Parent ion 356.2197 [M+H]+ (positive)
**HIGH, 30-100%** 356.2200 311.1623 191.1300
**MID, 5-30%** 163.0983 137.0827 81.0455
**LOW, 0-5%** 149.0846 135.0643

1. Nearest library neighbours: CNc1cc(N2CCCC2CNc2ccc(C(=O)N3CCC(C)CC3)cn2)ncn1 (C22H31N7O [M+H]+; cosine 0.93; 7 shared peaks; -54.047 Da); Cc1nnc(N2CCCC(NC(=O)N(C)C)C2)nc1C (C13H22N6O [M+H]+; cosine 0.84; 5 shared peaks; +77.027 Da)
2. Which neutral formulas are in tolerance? C15H34NO6P (+0.1 ppm), C18H25N7O (+1.0 ppm), C17H29F4NO2 (-2.9 ppm), C17H35ClFNOS (+3.5 ppm), C19H30FNO4 (-9.7 ppm); 35 CHNOPSFCl formulas within 10 ppm
3. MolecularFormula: C18H25N7O
4. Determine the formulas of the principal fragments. 311.1623 C16H19N6O+, 191.1300 C10H15N4+, 163.0983 C8H11N4+
5. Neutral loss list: C2H7N (dimethylamine or ethylamine) to 311.1623
6. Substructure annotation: amide, pyridine, pyrrolidine, pyrimidine
7. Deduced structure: CNc1cc(N2CCCC2CNc2ccc(C(=O)N(C)C)cn2)ncn1
8. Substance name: N,N-dimethyl-6-[({1-[6-(methylamino)pyrimidin-4-yl]pyrrolidin-2-yl}methyl)amino]pyridine-3-carboxamide
9. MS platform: Bruker timsTOF Pro 2
10. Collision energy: 20/40/60 eV combined
11. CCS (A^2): 191.8
